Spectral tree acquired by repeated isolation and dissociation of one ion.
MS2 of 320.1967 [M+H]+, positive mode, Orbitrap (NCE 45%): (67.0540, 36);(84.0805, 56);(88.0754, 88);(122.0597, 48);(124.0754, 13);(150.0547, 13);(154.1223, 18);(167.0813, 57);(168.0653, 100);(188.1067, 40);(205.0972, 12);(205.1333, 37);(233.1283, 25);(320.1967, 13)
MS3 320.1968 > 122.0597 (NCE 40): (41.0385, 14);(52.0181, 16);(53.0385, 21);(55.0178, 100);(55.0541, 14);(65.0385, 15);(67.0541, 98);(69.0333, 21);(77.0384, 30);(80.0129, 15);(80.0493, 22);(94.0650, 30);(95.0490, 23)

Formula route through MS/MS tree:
C17H26N3O3+ -(C10H18N2O2)-> C7H8NO+
Deduce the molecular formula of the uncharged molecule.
C17H25N3O3
Name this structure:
N-{[1-(morpholin-4-yl)cyclobutyl]methyl}-4,5,6,7-tetrahydro-1,2-benzoxazole-3-carboxamide
Structure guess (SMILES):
O=C(NCC1(N2CCOCC2)CCC1)c1noc2c1CCCC2
